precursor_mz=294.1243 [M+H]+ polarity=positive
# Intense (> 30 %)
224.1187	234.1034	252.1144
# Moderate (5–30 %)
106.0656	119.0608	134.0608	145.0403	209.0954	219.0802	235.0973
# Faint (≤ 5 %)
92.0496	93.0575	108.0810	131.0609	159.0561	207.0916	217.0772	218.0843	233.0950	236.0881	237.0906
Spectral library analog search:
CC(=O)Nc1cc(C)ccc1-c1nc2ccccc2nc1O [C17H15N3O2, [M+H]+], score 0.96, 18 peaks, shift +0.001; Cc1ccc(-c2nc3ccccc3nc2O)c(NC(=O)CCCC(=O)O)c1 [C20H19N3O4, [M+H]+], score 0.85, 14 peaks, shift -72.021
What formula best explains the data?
C17H15N3O2
Which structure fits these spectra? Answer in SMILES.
c1ccc2nc(-c3cccc(C)c3NC(C)=O)c(O)nc2c1
Instrument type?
Bruker timsTOF Pro 2
Which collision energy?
40 eV
CCS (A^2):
166.6
